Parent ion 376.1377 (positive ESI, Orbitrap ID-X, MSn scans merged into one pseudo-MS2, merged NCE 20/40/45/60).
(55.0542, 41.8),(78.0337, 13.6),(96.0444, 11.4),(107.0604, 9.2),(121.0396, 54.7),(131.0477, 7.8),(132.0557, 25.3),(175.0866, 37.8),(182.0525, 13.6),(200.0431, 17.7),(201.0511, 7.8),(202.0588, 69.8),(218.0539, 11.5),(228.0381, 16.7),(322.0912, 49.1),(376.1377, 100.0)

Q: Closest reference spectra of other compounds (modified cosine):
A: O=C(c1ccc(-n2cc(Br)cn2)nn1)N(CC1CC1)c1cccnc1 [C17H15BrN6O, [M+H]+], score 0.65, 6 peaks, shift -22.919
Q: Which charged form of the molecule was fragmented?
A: [M+H]+
Q: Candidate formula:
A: C18H16F3N5O
Q: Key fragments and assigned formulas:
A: 322.0912 C14H11F3N5O+; 202.0588 C8H7F3N3+; 121.0396 C6H5N2O+
Q: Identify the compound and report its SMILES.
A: Cn1c(C(F)(F)F)nc2cncc(C(=O)N(CC3CC3)c3cccnc3)c21
